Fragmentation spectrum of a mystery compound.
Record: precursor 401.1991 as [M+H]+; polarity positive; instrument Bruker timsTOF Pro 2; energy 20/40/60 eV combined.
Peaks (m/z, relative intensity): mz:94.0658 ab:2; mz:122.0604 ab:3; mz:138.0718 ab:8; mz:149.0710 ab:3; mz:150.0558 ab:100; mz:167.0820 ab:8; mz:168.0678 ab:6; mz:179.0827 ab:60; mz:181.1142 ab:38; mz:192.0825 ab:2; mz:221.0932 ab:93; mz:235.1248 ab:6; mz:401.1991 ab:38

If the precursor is [M+H]+, then M = 401.1991 - 1.0073 = 400.1918 Da.
Accurate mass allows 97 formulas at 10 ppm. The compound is C21H25FN4O3 (+1.9 ppm, 11 rings plus double bonds).
Main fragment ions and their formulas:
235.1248 C13H16FN2O+, loss of C8H10N2O2
221.0932 C11H13N2O3+, loss of C10H13FN2
181.1142 C10H14FN2+, loss of C11H12N2O3
167.0820 C8H11N2O2+, loss of C13H15FN2O
138.0718 C8H9FN+, loss of C13H17N3O3
122.0604 C7H8NO+, loss of C14H18FN3O2
Bond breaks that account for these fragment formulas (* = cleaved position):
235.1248 *CCC(=O)N1CCN(c2ccc(F)cc2)CC1
221.0932 *C(=O)CCNC(=O)c1coc(CC2CC2)n1
181.1142 *N1CCN(c2ccc(F)cc2)CC1
167.0820 *NC(=O)c1coc(CC2CC2)n1
Best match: 2-(cyclopropylmethyl)-N-{3-[4-(4-fluorophenyl)piperazin-1-yl]-3-oxopropyl}-1,3-oxazole-4-carboxamide (C21H25FN4O3), SMILES c1(F)ccc(N2CCN(C(=O)CCNC(=O)c3coc(CC4CC4)n3)CC2)cc1
